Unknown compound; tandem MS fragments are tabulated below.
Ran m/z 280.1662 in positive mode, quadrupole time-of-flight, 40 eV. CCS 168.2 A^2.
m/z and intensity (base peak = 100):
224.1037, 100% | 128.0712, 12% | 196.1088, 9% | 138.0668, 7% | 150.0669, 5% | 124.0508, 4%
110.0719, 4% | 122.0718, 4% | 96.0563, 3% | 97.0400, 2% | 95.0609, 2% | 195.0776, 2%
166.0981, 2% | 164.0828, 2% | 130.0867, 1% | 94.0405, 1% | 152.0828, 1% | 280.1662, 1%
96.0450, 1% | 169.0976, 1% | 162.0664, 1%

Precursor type [M+H]+; M(neutral) = 280.1662 - 1.0073 = 279.1589 Da.
11 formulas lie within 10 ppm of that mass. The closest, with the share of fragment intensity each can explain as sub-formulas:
C11H22FN3O4 -1.8 ppm, 86%
C14H21N3O3 +2.3 ppm, 100%
C12H26NO4P -3.7 ppm, 99%
C13H26ClNO3 -4.3 ppm, 85%
C8H22N7O2P +6.0 ppm, 84%
Given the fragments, C14H21N3O3 is the most plausible formula (+2.3 ppm; RDBE 6).
Top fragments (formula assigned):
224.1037 C10H14N3O3+, loss of butene (C4H8)
196.1088 C9H14N3O2+, loss of C5H8O
150.0669 C7H8N3O+, loss of C7H14O2
138.0668 C6H8N3O+, loss of C8H14O2
128.0712 C6H10NO2+, loss of C8H12N2O
124.0508 C5H6N3O+, loss of C9H16O2
122.0718 C6H8N3+, loss of C8H14O3
110.0719 C5H8N3+, loss of C9H14O3
Substructure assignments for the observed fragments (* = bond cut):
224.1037 *Oc1cncc(N2CC3COCC(C2)O3)n1
128.0712 *N1CC2COCC(C1)O2
Our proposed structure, CC(C)COc1cncc(N2CC3COCC(C2)O3)n1, matches the formula C14H21N3O3.
